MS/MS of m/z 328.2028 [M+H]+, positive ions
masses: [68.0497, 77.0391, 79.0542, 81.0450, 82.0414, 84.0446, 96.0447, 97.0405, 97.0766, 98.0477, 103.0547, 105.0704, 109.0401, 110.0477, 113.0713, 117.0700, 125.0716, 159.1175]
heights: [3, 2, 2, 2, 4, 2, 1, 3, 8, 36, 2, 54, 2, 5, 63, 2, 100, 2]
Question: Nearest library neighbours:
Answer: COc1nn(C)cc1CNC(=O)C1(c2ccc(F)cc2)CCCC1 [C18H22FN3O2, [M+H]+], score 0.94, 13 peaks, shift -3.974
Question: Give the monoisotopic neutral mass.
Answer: 327.1947
Question: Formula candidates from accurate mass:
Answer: C16H26FN3O3 (-0.9 ppm), C19H25N3O2 (+2.6 ppm), C18H30ClNO2 (-3.0 ppm), C16H29N3O2S (-7.7 ppm), C14H23F2N7 (-8.5 ppm); 28 CHNOPSFCl formulas within 10 ppm
Question: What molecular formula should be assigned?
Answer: C19H25N3O2
Question: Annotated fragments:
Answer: 125.0716 C6H9N2O+; 113.0713 C5H9N2O+; 105.0704 C8H9+
Question: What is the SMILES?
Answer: COc1nn(C)cc1CNC(=O)C1(c2ccccc2C)CCCC1
Question: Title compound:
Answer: N-[(3-methoxy-1-methyl-1H-pyrazol-4-yl)methyl]-1-(2-methylphenyl)cyclopentane-1-carboxamide
Question: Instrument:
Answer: Bruker timsTOF Pro 2
Question: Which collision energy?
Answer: 60 eV
Question: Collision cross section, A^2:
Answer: 178.7
